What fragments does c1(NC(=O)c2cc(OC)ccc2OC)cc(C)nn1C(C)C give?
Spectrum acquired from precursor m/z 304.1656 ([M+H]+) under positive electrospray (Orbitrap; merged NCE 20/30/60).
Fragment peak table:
big peaks, over 30%: [165.055 [C9H9O3+],304.166 [C16H22N3O3+]]
mid-size peaks, 5 to 30%: [95.049 [C6H7O+],109.064 [C7H9O+],122.036,125.059 [C7H9O2+],135.055 [C7H7N2O+],168.042,262.119 [C13H16N3O3+],286.155 [C16H20N3O2+]]
small peaks, up to 5%: [79.054 [C6H7+],100.075]
